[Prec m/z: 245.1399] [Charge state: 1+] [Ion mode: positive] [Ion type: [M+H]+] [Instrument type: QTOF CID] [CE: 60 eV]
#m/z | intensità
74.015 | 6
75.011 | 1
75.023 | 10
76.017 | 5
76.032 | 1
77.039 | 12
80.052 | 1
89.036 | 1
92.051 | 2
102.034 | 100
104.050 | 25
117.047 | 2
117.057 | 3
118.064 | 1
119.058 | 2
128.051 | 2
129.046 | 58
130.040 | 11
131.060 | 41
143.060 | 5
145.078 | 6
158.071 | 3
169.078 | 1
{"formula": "C13H16N4O", "groups": "amide, aniline nitrogen, benzene ring", "smiles": "CCNC(=O)CN(C)c1cnc2ccccc2n1"}
